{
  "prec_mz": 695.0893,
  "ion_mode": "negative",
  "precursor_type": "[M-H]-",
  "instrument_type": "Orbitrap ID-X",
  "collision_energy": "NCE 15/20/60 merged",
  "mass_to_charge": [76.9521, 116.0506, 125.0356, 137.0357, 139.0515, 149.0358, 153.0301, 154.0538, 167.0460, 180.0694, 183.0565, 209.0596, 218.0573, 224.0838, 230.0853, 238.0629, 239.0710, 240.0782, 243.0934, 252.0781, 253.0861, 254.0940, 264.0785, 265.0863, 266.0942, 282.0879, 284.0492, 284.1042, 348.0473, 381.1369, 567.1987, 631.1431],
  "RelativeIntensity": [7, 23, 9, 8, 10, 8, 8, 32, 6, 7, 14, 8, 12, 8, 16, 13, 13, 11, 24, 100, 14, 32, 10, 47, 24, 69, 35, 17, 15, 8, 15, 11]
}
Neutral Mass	696.0953
Formula	C30H28N6O6S4
Precursor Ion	C30H27N6O6S4-
Rdbe	20
Smiles	CN1C(=O)C23CC4(C56CC78SSC(CO)(C(=O)N7C5Nc5ccccc56)N(C)C8=O)c5ccccc5NC4N2C(=O)C1(CO)SS3
Name	Chaetocin
Main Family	Chaetomiaceae
